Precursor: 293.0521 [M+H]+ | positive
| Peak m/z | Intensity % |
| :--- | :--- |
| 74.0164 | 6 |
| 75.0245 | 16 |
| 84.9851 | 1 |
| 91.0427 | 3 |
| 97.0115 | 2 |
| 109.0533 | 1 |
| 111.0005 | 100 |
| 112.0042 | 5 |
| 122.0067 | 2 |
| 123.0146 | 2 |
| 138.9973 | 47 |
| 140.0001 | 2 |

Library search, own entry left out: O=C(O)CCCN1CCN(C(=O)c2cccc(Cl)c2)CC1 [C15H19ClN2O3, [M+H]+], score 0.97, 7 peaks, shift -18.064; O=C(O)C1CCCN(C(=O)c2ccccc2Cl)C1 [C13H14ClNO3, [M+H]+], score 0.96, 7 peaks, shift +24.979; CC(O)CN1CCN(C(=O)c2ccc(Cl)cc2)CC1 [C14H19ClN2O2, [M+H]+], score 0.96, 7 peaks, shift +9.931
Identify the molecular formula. C14H13ClN2OS
Suggested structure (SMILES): CSCc1ccnc(NC(=O)c2ccccc2Cl)c1
Which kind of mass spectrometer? Bruker timsTOF Pro 2
Which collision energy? 60 eV
